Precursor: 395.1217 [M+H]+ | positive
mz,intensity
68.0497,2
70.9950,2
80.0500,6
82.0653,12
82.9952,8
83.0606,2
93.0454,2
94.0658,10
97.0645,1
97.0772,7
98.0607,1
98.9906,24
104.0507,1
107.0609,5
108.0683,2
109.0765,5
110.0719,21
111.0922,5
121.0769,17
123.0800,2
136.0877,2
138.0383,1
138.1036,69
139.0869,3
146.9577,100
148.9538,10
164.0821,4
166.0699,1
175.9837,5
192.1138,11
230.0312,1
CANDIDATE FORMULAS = C14H21ClF2N6OS (-2.5 ppm), C17H22N4O3S2 (+2.8 ppm), C25H15FN2O2 (+6.8 ppm), C15H13F3N8O2 (+7.8 ppm), C24H17F3O2 (-9.2 ppm); 185 CHNOPSFCl formulas within 10 ppm
FORMULA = C17H22N4O3S2
FRAGMENTS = 192.1138 C10H14N3O+; 146.9577 C4H3O2S2+; 138.1036 C7H12N3+; 121.0769 C7H9N2+; 110.0719 C5H8N3+; 94.0658 C6H8N+; 82.9952 C4H3S+; 82.0653 C5H8N+
SMILES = Cn1nc2c(c1NC(=O)C1CCN(S(=O)(=O)c3cccs3)CC1)CCC2
INSTRUMENT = Bruker timsTOF Pro 2
COLLISION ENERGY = 60 eV
CCS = 188.1
